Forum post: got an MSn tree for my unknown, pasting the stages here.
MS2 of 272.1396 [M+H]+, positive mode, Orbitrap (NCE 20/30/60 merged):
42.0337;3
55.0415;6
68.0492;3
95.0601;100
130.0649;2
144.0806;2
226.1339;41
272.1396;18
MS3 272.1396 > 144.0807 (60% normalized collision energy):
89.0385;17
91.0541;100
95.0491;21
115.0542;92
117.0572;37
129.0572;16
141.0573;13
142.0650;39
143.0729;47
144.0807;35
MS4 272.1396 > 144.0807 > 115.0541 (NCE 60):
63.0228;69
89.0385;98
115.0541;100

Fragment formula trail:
C15H18N3O2+ -(C5H8N2O2)-> C10H10N+ -(CH3N)-> C9H7+
FORMULA	C15H17N3O2
NAME	1-[(1-methyl-1H-pyrazol-3-yl)methyl]-1,2,3,4-tetrahydroquinoline-4-carboxylic acid
SMILES	Cn1ccc(CN2CCC(C(=O)O)c3ccccc32)n1
